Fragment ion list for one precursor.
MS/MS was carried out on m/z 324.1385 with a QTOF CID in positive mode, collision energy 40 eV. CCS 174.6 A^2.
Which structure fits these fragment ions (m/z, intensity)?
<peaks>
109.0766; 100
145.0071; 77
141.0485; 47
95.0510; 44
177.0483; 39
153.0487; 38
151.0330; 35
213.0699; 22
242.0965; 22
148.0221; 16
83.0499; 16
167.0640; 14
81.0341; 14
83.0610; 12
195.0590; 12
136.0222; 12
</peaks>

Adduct [M+H]+ -> M = 324.1385 - 1.0073 = 323.1312 Da
42 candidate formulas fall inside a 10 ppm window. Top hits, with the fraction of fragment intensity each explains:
C12H22FN3O4S -0.9 ppm, 78%
C15H21N3O3S +2.7 ppm, 91%
C9H22N7O2PS +5.9 ppm, 81%
Record: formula C15H21N3O3S; mass accuracy +2.7 ppm; RDBE 7; chosen by fragment support.
Fragments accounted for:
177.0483 C9H9N2S+, loss of C6H13NO3
153.0487 C7H9N2S+, loss of C8H13NO3
145.0071 C4H5N2O2S+, loss of C11H17NO
141.0485 C6H9N2S+, loss of C9H13NO3
109.0766 C6H9N2+, loss of C9H13NO3S
Cleavage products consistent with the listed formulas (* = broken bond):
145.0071 *c1nn(C)cc1S(*)(=O)=O
What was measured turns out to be Cn1cc(S(=O)(=O)NCCc2ccco2)c(C2CCCC2)n1, i.e. C15H21N3O3S.
